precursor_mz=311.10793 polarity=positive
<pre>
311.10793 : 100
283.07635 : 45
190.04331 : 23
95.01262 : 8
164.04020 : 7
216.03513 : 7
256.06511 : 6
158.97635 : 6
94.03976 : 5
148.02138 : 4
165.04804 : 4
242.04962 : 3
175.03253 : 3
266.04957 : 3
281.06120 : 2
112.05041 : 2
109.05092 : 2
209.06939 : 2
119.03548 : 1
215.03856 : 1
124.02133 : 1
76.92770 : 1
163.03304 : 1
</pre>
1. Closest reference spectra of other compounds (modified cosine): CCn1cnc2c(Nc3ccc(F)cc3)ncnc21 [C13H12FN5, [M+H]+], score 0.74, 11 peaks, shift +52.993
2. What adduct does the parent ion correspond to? [M+H]+
3. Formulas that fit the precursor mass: C9H13F3N6O3 (+1.7 ppm), C15H14N6S (+1.9 ppm), C16H16F2O4 (-3.3 ppm), C13H16FN4O2P (+3.8 ppm), C22H14O2 (+4.1 ppm); 28 CHNOPSFCl formulas within 5 ppm
4. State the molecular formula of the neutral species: C15H14N6S
5. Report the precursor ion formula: C15H15N6S+
6. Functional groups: aniline nitrogen, benzene ring, imidazole, thiazole, pyrimidine
7. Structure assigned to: 9-ethyl-N-(2-methyl-1,3-benzothiazol-5-yl)-9H-purin-6-amine
8. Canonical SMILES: CCn1cnc2c(Nc3ccc4sc(C)nc4c3)ncnc21
9. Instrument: Orbitrap ID-X
10. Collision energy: merged NCE 20/60
